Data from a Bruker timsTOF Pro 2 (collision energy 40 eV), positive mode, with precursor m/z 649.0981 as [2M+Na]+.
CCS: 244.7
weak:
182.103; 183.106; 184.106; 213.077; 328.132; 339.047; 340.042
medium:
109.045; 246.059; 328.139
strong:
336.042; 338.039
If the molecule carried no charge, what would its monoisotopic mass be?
313.0539
Which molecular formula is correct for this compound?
C14H16ClNO3S
Structure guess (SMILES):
O=C(O)C1CC2CCCCC2N1C(=O)c1ccc(Cl)s1
